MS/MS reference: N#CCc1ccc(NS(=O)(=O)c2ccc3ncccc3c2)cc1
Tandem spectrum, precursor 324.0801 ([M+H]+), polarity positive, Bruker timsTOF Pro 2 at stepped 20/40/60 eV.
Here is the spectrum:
Ion m/z: 102.0469; 128.0500; 129.0581; 131.0608; 132.0687; 324.0812
relative abundance: 7.0; 8.9; 100.0; 4.7; 8.9; 63.6
ann: -; C9H6N+; C9H7N+; C8H7N2+; C8H8N2+; C17H14N3O2S+
CCS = 165.8
